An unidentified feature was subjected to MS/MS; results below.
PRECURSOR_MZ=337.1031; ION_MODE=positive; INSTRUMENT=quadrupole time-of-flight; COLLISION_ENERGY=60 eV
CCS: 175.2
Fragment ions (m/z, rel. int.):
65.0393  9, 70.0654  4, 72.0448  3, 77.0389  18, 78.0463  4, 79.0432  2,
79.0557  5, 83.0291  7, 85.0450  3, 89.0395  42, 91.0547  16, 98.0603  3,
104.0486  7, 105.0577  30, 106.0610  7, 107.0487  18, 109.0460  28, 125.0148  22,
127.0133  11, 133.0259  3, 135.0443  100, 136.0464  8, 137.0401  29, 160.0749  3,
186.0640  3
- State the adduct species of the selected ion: [M+NH4]+
- Formula: C13H15F2NO4S
- What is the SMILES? O=C(O)c1cccc(CNS(=O)(=O)CC2CC(F)(F)C2)c1
